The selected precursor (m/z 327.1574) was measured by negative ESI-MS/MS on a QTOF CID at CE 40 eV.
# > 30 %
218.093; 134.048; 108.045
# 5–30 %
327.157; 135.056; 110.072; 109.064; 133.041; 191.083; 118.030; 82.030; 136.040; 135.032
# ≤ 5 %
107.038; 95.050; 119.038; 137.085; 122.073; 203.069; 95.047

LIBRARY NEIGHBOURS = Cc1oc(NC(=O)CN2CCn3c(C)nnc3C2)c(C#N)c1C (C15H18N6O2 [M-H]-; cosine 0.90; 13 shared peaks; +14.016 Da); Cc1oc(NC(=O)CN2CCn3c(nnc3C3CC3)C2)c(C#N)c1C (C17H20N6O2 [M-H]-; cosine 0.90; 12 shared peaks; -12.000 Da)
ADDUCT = [M-H]-
NEUTRAL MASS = 328.1648
CANDIDATE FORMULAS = C16H20N6O2 (-0.3 ppm), C11H20F4N6O (+3.7 ppm), C10H22F2N6O4 (-7.3 ppm); 41 CHNOPSFCl formulas within 10 ppm
FORMULA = C16H20N6O2
SMILES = CCc1nnc2n1CCN(CC(=O)Nc1oc(C)c(C)c1C#N)C2
